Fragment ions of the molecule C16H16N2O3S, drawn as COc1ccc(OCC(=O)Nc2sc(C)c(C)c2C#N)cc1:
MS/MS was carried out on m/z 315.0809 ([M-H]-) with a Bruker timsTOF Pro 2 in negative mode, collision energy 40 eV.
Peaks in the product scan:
mz = 65.016; 108.023; 116.038; 124.022; 136.021; 150.026; 242.053
INTENSITY = 4; 48; 9; 2; 4; 100; 5
Ion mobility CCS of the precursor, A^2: 180.4
